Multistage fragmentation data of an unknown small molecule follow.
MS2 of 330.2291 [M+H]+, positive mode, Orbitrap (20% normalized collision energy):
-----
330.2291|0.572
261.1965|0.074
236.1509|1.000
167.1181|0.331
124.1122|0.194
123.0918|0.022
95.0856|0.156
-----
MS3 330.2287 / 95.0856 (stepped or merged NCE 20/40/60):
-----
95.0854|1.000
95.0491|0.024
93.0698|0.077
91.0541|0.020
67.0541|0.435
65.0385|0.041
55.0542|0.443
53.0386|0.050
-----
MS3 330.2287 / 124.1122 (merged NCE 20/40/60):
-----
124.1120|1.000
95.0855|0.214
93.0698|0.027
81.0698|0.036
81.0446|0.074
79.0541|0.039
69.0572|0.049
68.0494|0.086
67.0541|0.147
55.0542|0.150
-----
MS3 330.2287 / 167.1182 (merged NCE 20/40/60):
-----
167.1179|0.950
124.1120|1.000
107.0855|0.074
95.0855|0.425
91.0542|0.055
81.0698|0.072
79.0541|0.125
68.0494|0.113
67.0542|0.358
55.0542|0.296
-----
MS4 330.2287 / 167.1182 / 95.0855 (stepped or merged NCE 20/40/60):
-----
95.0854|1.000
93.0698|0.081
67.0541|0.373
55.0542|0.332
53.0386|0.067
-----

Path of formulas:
C18H28N5O+, minus C11H17N5O gives C7H11+
C18H28N5O+, minus C10H14N4O gives C8H14N+
C18H28N5O+, minus C9H13N3 gives C9H15N2O+, minus C2H4N2O gives C7H11+
formula	C18H27N5O
smiles	O=C(NC1CCCC12CC2)N1CC(Cn2cnnc2)C2(CCC2)C1
